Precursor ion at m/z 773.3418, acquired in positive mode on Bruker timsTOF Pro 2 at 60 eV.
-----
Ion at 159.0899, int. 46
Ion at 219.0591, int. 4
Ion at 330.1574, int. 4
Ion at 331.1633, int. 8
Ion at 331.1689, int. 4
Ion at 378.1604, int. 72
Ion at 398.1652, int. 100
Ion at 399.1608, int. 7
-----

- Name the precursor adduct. [2M+Na]+
- Anyone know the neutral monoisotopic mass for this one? 375.1758
- Neutral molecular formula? C20H23F2N3O2
- Annotated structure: Cc1ccc(CN(C)C(=O)NC2CCCc3cc(OC(F)F)ccc32)nc1
